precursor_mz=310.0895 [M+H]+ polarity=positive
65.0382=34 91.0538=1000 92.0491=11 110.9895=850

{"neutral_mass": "309.0823", "candidate_formulas": "C18H15NO2S (-0.4 ppm), C16H9F2N5 (-1.2 ppm), C9H15N3O9 (+4.5 ppm); 25 CHNOPSFCl formulas within 5 ppm", "formula": "C18H15NO2S", "precursor_ion": "C18H16NO2S+", "rdbe": "12", "smiles": "O=C(Nc1ccccc1OCc1ccccc1)c1cccs1", "instrument": "Orbitrap ID-X", "collision_energy": "NCE 60"}
